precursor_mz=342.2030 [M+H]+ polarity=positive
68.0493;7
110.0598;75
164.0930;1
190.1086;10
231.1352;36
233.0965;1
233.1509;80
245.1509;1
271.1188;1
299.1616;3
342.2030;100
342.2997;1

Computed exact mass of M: 341.1964
What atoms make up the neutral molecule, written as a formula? C17H23N7O
Give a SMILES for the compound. CCn1cnc2c(N3CCN(Cc4c(C)noc4C)CC3)ncnc21
MS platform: Orbitrap ID-X
Energy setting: 20% (normalized)
